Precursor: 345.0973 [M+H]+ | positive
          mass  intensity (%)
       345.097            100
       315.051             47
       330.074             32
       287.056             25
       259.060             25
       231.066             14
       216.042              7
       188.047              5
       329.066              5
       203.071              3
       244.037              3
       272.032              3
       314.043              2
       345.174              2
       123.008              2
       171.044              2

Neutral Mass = 344.0896
Candidate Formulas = C18H16O7 (+1.2 ppm), C19H15ClF2N2 (+2.4 ppm), C9H13ClF4N8 (+3.6 ppm), C12H17N4O6P (+4.2 ppm); 45 CHNOPSFCl formulas within 5 ppm
Formula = C18H16O7
Neutral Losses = CH3 (a methyl radical) to 330.074
Class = Flavonoids / O-methylated flavonoids
Np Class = Shikimates and Phenylpropanoids; Flavonoids
Smiles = COc1cc(O)c2c(=O)c(OC)c(-c3ccc(O)c(OC)c3)oc2c1
Name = Pachypodol
Reported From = Pogostemon cablin, Physalis coztomatl, Melicope viticina and others
Instrument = Orbitrap ID-X, MSn scans merged into one pseudo-MS2
Collision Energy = merged NCE 20/40/45/60
